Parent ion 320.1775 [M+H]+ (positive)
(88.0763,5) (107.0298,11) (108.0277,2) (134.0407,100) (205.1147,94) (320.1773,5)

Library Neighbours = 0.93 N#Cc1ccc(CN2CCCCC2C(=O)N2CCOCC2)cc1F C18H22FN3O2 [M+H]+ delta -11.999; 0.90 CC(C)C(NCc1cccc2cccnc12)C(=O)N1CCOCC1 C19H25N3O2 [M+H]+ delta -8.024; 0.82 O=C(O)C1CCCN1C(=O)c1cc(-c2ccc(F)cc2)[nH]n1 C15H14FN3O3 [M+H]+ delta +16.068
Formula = C17H22FN3O2
Precursor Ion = C17H23FN3O2+
Fragments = 205.1147 C12H14FN2+, 134.0407 C8H5FN+, 107.0298 C7H4F+, 88.0763 C4H10NO+
Rdbe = 8
Smiles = CC(C)C(NCc1cc(C#N)ccc1F)C(=O)N1CCOCC1
Name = 4-fluoro-3-({[3-methyl-1-(morpholin-4-yl)-1-oxobutan-2-yl]amino}methyl)benzonitrile
Instrument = Bruker timsTOF Pro 2
Collision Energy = 20/40/60 eV combined
Ccs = 178.1
